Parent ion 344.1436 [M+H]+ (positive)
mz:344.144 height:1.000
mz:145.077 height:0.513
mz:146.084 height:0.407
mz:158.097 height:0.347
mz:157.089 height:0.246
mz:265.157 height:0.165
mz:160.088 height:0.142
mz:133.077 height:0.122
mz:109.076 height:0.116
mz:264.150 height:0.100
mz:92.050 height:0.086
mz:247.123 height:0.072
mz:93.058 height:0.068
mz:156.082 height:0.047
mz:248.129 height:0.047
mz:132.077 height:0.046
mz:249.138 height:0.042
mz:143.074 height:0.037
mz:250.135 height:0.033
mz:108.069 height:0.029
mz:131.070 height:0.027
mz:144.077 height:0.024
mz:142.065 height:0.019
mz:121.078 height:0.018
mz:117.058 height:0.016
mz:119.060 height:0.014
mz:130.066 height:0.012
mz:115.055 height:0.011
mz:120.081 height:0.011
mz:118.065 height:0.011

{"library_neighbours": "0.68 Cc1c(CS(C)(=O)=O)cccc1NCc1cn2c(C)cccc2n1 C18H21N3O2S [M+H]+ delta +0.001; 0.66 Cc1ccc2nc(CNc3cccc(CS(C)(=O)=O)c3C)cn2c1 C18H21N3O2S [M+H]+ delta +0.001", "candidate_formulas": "C18H21N3O2S (+2.6 ppm), C23H18FNO (-2.7 ppm), C17H23ClFNO3 (+3.7 ppm); 60 CHNOPSFCl formulas within 10 ppm", "formula": "C18H21N3O2S", "precursor_ion": "C18H22N3O2S+", "smiles": "Cc1ccc2ncc(CNc3cccc(CS(C)(=O)=O)c3C)n2c1", "instrument": "Bruker timsTOF Pro 2", "collision_energy": "stepped 20/40/60 eV", "ccs": "170.7"}
